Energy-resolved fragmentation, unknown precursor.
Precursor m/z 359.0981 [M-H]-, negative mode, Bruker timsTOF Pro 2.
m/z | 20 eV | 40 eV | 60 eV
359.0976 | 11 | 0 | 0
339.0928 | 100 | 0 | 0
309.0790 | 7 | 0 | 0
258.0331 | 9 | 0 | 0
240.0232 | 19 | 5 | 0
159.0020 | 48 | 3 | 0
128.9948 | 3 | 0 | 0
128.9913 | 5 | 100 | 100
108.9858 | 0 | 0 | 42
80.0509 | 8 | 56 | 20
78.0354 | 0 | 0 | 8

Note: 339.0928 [C16H17ClFN2O3-] is the top peak at low CE, replaced by 128.9913 [C6H3ClF-] once the energy is high.
Q: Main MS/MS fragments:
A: 339.0928 C16H17ClFN2O3-; 240.0232 C11H8ClFNO2-; 159.0020 C7H5ClFO-; 128.9913 C6H3ClF-; 80.0509 C5H6N-
Q: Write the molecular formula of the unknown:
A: C16H19ClF2N2O3
Q: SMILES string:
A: O=C(NC1CCOC1c1ccc(Cl)c(F)c1)N1CCC(F)(CO)C1
